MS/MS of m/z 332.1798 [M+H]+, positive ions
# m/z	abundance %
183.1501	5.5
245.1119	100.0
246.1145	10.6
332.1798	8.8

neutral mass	331.1718
candidate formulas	C18H25N3OS (+2.1 ppm), C12H28Cl2FN5 (+5.9 ppm), C15H29N3OS2 (-8.1 ppm); 34 CHNOPSFCl formulas within 10 ppm
formula	C18H25N3OS
smiles	CCNC(=O)CC1CCCCN1Cc1nc2cc(C)ccc2s1
name	N-ethyl-2-{1-[(5-methyl-1,3-benzothiazol-2-yl)methyl]piperidin-2-yl}acetamide
instrument	Bruker timsTOF Pro 2
collision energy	20 eV
ccs	183.2
